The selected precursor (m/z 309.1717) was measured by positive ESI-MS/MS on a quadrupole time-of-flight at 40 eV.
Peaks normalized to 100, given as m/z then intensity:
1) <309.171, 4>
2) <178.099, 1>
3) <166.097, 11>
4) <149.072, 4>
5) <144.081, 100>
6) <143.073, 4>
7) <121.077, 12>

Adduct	[M+H]+
Neutral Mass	308.1637
Formula	C18H20N4O
Precursor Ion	C18H21N4O+
Rdbe	11
Smiles	Cc1cc2cc(CNC(=O)C3CCn4cncc4C3)ccc2[nH]1
